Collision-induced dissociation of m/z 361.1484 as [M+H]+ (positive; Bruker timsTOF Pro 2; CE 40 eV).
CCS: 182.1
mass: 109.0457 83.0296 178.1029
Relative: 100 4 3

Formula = C20H22ClFN2O
Smiles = Cc1cc(C)c(NC(=O)CN(Cc2ccc(F)cc2)C2CC2)c(Cl)c1
Name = N-(2-chloro-4,6-dimethylphenyl)-2-{cyclopropyl[(4-fluorophenyl)methyl]amino}acetamide
